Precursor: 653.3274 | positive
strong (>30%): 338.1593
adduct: [2M+Na]+
formula: C16H21N5O2
precursor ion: C32H42N10NaO4+
fragments: 338.1593 C16H21N5NaO2+
instrument: Bruker timsTOF Pro 2
collision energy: 20 eV
ccs: 234.9
